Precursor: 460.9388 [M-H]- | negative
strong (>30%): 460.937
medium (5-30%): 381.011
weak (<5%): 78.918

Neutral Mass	461.9466
Formula	C20H16Br2O3
Fragments	78.918 Br-
Diagnostic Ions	78.918 = bromide
Smiles	O=C1C(=Cc2ccc(O)c(Br)c2)CCCC1=Cc1ccc(O)c(Br)c1
Name	Histone Acetyltransferase Inhibitor II
Instrument	Orbitrap ID-X
Collision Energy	20% (normalized)
